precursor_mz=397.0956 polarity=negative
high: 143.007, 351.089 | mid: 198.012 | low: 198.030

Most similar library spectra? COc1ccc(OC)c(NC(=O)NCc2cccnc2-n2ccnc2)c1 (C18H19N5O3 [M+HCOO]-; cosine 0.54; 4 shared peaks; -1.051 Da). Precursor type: [M+HCOO]-. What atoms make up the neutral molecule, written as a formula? C15H17ClF4N2O. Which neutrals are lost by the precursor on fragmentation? CH2O2 (formic acid from the adduct) to 351.089. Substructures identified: urea, benzene ring, piperidine, trifluoromethyl, aryl fluoride, aryl chloride. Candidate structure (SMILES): O=C(NCCc1ccc(F)cc1Cl)N1CCC(C(F)(F)F)CC1. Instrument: Bruker timsTOF Pro 2. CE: stepped 20/40/60 eV. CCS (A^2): 194.7.
